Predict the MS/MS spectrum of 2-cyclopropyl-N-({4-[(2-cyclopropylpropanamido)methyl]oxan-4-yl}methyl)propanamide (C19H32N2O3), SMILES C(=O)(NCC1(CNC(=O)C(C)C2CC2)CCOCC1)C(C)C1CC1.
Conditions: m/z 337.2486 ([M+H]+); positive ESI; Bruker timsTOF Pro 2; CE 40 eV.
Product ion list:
+++ [>30%] at m/z 224.166 [C13H22NO2+] / 171.114 [C8H15N2O2+] / 128.108 [C7H14NO+].
++ [5-30%] at m/z 223.181 [C13H23N2O+] / 154.087 [C8H12NO2+] / 111.081 [C7H11O+] / 97.066 [C6H9O+] / 81.071 [C6H9+].
CCS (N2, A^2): 185.4
